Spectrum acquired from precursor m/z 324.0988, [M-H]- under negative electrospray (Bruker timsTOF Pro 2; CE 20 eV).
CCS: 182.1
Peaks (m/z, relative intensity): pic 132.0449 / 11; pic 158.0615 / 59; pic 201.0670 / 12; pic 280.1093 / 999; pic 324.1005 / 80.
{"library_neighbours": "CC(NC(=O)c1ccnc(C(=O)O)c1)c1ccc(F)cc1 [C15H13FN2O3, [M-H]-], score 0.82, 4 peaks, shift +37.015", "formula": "C17H15N3O4", "smiles": "CC(NC(=O)c1ccc(C(=O)O)nc1)c1ccc2c(c1)CC(=O)N2"}
